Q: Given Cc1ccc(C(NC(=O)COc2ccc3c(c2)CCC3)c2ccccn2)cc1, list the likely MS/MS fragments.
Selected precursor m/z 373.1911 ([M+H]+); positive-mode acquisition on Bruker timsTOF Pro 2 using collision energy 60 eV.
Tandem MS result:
picco 167.074 int. 100 "C12H9N+" / picco 180.081 int. 2 "C13H10N+" / picco 181.089 int. 7 "C13H11N+" / picco 182.097 int. 18 "C13H12N+"
